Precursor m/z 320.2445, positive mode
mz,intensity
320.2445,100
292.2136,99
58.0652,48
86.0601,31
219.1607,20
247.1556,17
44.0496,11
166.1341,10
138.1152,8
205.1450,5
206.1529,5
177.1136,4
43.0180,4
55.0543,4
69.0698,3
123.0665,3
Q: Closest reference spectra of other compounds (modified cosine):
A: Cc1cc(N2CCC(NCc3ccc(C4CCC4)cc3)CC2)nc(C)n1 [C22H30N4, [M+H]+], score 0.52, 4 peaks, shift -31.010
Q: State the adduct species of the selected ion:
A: [M+H]+
Q: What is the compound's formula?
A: C17H29N5O
Q: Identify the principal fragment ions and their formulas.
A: 292.2136 C15H26N5O+, 247.1556 C13H19N4O+, 219.1607 C12H19N4+, 205.1450 C11H17N4+, 177.1136 C9H13N4+, 86.0601 C4H8NO+, 58.0652 C3H8N+, 44.0496 C2H6N+
Q: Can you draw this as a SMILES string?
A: CC1CC(C)CN(c2nnc(C3CCC3)n2CC(=O)N(C)C)C1
Q: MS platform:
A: Orbitrap ID-X, MSn scans merged into one pseudo-MS2
Q: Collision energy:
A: NCE 20/40/45/60 merged
